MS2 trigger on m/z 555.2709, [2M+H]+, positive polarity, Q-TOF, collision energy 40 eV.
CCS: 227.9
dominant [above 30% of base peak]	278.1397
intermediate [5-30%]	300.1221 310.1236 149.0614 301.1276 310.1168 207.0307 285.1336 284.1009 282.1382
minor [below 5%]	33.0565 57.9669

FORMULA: C15H19NO4
SMILES: CCOc1cccc(C(=O)N2CCC(C)(C(=O)O)C2)c1
NAME: 1-(3-ethoxybenzoyl)-3-methylpyrrolidine-3-carboxylic acid
